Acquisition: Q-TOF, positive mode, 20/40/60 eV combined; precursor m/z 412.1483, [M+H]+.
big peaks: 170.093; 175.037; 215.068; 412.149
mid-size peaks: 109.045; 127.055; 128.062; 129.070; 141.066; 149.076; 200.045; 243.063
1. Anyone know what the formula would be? C19H20F3N3O4
2. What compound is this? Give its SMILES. O=C1NC(=O)C2(CCCN(C(=O)C3CC(c4ccc(OC(F)(F)F)cc4)C3)C2)N1
